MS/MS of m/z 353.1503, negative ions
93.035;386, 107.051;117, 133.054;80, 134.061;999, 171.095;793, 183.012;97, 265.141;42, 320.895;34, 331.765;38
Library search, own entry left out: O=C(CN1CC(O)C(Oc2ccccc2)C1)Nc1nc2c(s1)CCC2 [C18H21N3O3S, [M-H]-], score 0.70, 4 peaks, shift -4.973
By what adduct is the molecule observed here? [M+HCOO]-
What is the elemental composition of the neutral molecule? C19H20N2O2
Parent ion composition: C20H21N2O4-
Assigned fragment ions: 171.095 C11H11N2-, 134.061 C8H8NO-, 133.054 C8H7NO-, 107.051 C7H7O-, 93.035 C6H5O-
What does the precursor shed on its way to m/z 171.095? C9H10O4
Identify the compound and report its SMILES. O=C(NCc1ccc(C2CC2)cc1)NC1COc2ccccc21
Compound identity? 1-[(4-cyclopropylphenyl)methyl]-3-(2,3-dihydro-1-benzofuran-3-yl)urea
MS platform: Bruker timsTOF Pro 2
Which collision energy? 40 eV
Collision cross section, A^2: 194.1
